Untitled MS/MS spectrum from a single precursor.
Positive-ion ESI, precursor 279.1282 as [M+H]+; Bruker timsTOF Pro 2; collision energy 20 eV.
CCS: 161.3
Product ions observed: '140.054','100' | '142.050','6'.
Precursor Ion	C13H19N4OS+
Formula	C13H18N4OS
Smiles	c1(C(C)NCc2nc(C3CC3)no2)csc(CC)n1
